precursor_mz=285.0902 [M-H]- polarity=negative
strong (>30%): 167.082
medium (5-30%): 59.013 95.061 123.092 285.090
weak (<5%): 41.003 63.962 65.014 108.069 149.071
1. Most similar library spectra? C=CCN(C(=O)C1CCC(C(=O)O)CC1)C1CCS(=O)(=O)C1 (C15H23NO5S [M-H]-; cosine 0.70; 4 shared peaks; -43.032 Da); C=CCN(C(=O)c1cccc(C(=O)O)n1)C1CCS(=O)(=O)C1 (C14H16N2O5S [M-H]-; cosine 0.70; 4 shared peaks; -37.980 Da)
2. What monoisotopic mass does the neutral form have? 286.0987
3. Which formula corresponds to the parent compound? C12H18N2O4S
4. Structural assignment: n1(C2CCS(=O)(=O)C2)nc(C)c(CCC(=O)O)c1C
5. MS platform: Orbitrap ID-X, MSn scans merged into one pseudo-MS2
6. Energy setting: NCE 20/30/40/60 merged
